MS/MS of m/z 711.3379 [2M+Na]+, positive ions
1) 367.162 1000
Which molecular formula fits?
C19H24N2O4
Product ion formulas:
367.162 C19H24N2NaO4+
MS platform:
Bruker timsTOF Pro 2
Collision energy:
20 eV
Collision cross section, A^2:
248.7
